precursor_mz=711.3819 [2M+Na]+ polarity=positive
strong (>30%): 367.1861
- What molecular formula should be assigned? C17H24N6O2
- Give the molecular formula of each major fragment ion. 367.1861 C17H24N6NaO2+
- MS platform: Bruker timsTOF Pro 2
- Energy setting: 40 eV
- CCS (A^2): 260.4
